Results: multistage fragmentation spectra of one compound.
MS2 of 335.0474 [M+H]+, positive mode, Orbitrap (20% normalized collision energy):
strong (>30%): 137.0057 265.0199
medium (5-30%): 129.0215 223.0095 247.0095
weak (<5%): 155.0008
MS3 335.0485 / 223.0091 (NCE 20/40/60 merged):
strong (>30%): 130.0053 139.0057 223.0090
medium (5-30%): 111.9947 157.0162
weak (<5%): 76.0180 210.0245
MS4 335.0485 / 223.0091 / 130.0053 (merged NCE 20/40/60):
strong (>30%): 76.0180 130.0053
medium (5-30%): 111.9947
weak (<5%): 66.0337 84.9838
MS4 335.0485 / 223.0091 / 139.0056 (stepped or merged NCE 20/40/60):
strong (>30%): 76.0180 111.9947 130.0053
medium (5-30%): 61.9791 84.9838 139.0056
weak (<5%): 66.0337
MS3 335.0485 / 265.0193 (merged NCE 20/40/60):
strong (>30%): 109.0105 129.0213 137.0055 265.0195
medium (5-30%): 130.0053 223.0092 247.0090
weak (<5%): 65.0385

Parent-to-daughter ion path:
C13H12ClN6OS+, minus CH2N4 gives C12H10ClN2OS+
{"formula": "C13H11ClN6OS", "smiles": "O=C(CC(c1ccsc1)n1cnnn1)Nc1ccc(Cl)cn1"}
